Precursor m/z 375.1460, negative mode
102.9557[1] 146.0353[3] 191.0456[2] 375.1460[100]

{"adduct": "[M-H]-", "formula": "C21H20N4O3", "rdbe": "14", "smiles": "O=C1COc2ccc(C(=O)N3CCCCC3c3nc4ccccc4[nH]3)cc2N1", "instrument": "Orbitrap ID-X", "collision_energy": "20% (normalized)"}
